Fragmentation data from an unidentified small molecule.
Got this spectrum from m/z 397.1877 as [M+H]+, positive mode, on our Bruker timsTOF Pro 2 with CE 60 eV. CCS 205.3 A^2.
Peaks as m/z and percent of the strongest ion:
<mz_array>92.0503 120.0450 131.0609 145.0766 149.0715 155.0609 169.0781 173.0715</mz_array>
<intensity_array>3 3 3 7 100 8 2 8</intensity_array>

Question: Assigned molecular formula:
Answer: C21H24N4O4
Question: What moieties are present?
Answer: carboxylic acid, amide, benzene ring, piperidine, pyrazole
Question: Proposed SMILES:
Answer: Cn1nc(C(=O)Nc2cccc(C(=O)N3CCCCC3C(=O)O)c2)cc1C1CC1
